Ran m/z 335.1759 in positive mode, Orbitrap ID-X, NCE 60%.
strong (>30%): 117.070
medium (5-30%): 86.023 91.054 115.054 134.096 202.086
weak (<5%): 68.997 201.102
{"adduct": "[M+H]+", "formula": "C21H22N2O2", "smiles": "N1=C(CC2=NC(Cc3ccccc3)CO2)OCC1Cc1ccccc1"}
